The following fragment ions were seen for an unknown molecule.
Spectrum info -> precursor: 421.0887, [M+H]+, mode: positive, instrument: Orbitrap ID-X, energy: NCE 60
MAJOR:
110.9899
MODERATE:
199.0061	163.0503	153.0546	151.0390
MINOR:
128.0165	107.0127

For [M+H]+ the neutral molecule weighs 421.0887 - 1.0073 = 420.0814.
5 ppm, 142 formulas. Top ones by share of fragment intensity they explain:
C19H20N2O5S2 +0.1 ppm, 100%
C17H14F2N6O3S -0.5 ppm, 100%
C13H18F5N4O2PS +1.4 ppm, 100%
Tie-break: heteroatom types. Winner C19H20N2O5S2 (+0.1 ppm, RDBE 11); runner-up C17H14F2N6O3S needs more element kinds.
Explaining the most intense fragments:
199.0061 C8H7O4S+, loss of C11H14N2OS
128.0165 C5H6NOS+, loss of C14H15NO4S
110.9899 C5H3OS+, loss of C14H18N2O4S
107.0127 C6H3O2+, loss of C13H18N2O3S2
Candidate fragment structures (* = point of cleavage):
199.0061 *S(=O)(=O)c1ccc2c(c1)OCCO2
128.0165 *NC(=O)c1cccs1
110.9899 *C(=O)c1cccs1
Spectrum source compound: O=C(NC1CC2CC1CN2S(=O)(=O)c1ccc2c(c1)OCCO2)c1cccs1, C19H20N2O5S2.
